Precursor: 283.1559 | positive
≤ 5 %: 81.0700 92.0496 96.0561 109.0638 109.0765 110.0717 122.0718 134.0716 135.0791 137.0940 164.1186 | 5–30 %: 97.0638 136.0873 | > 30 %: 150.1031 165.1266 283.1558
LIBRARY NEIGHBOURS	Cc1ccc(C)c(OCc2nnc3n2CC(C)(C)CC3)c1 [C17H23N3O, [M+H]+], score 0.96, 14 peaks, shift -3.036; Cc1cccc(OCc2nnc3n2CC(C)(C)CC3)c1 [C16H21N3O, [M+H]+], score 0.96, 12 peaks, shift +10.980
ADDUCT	[M+H]+
CANDIDATE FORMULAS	C16H18N4O (+2.0 ppm), C15H22O5 (+6.7 ppm), C13H24F2O2S (+7.5 ppm); 19 CHNOPSFCl formulas within 10 ppm
FORMULA	C16H18N4O
FRAGMENTS	164.1186 C9H14N3+; 150.1031 C8H12N3+; 136.0873 C7H10N3+; 110.0717 C5H8N3+; 96.0561 C4H6N3+
SMILES	CC1(C)CCc2nnc(COc3ccc(C#N)cc3)n2C1
NAME	4-({6,6-dimethyl-5H,6H,7H,8H-[1,2,4]triazolo[4,3-a]pyridin-3-yl}methoxy)benzonitrile
INSTRUMENT	Bruker timsTOF Pro 2
COLLISION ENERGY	stepped 20/40/60 eV
CCS	174.5
